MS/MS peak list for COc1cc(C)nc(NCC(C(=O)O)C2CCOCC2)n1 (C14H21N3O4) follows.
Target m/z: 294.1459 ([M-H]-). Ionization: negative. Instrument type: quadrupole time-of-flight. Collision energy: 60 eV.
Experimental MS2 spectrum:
mz[106.0415] = 100 (C5H4N3-)
mz[138.0688] = 43 (C6H8N3O-)
mz[123.0436] = 7 (C7H7O2-)
CCS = 188.4
